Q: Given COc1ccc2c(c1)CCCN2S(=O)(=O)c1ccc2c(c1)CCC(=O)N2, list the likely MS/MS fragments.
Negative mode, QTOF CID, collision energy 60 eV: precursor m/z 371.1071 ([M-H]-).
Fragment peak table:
high | 145.054
mid | 144.046; 161.048
low | 132.044; 133.053
Ion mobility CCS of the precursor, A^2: 187.6
